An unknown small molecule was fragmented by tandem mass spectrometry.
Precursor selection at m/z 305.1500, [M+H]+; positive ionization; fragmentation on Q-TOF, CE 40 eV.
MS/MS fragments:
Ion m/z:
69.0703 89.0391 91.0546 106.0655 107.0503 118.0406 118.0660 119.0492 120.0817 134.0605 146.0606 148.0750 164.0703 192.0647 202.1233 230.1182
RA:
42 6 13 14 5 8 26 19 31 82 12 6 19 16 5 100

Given [M+H]+, one obtains M = 305.1500 - 1.0073 = 304.1427 Da.
Candidate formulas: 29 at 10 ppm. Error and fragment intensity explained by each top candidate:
C9H20N8O2S -0.9 ppm, 91%
C16H20N2O4 +1.4 ppm, 100%
C10H21N6O3P +4.8 ppm, 95%
C9H17FN8O3 +6.4 ppm, 95%
C14H17FN6O -6.8 ppm, 96%
The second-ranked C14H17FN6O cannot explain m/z 192.0647, whereas C16H20N2O4 assigns it as C10H10NO3+.
Going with C16H20N2O4 here - most fragments fit it, +1.4 ppm off, RDBE 8.
Fragments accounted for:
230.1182 C14H16NO2+, loss of glycine (C2H5NO2)
134.0605 C8H8NO+, loss of C8H13NO3
120.0817 C8H10N+, loss of C8H11NO4
118.0660 C8H8N+, loss of C8H13NO4
69.0703 C5H9+, loss of C11H12N2O4
The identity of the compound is O=C(O)CNC(=O)c1ccc(CNC(=O)C2CCCC2)cc1, formula C16H20N2O4.
